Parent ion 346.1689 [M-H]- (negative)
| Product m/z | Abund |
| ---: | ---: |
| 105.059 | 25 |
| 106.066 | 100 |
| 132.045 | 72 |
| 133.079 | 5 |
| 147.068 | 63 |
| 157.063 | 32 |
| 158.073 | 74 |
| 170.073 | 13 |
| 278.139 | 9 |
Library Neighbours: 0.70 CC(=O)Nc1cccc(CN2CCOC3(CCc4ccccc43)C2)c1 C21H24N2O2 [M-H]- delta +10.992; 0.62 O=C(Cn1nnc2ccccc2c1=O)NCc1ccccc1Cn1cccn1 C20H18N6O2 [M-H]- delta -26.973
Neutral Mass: 347.1746
Formula: C20H21N5O
Rdbe: 13
Smiles: CC(=O)Nc1cccc(CN2CCn3c(nnc3-c3ccccc3)C2)c1
Name: N-[3-({3-phenyl-5H,6H,7H,8H-[1,2,4]triazolo[4,3-a]pyrazin-7-yl}methyl)phenyl]acetamide
Instrument: Bruker timsTOF Pro 2
Collision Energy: 60 eV
Ccs: 183.5
